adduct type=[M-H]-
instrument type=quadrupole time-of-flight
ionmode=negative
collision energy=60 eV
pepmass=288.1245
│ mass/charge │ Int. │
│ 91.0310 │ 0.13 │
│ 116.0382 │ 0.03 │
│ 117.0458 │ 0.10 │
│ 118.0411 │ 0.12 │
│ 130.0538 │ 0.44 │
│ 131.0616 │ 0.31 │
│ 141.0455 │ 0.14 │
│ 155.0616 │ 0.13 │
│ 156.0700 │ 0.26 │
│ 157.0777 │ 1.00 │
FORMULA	C17H15N5
SMILES	N#Cc1ccc(N2CCCC2c2nc3ccccc3[nH]2)nc1
